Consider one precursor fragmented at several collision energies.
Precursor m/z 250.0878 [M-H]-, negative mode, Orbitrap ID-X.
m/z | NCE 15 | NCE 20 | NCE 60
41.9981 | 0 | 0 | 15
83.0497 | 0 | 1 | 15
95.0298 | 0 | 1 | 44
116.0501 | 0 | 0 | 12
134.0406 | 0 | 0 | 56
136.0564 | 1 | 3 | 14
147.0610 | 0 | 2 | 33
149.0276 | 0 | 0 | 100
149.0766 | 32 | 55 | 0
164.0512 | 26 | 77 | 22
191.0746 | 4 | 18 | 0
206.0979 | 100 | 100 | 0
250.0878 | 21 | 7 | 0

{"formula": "C13H14FNO3", "smiles": "CN(Cc1ccc(F)cc1)C(=O)C1(C(=O)O)CC1"}
